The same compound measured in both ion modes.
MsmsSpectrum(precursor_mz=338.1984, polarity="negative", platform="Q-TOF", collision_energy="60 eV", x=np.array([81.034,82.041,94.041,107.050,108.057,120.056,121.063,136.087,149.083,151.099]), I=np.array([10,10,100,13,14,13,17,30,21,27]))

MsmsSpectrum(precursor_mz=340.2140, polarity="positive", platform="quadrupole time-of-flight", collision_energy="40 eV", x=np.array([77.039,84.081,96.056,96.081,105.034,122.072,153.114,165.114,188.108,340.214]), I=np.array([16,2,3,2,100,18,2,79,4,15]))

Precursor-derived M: 339.2057 from 338.1984 as [M-H]-, 339.2067 from 340.2140 as [M+H]+.
Formula: C19H25N5O
Fragments: from the [M-H]- precursor, 151.099 C7H11N4-, 149.083 C7H9N4-, 136.087 C7H10N3-, 108.057 C5H6N3-, 94.041 C4H4N3-
Smiles: O=C(c1ccccc1)N1CCC(CN2CCCC(c3nnc[nH]3)C2)C1
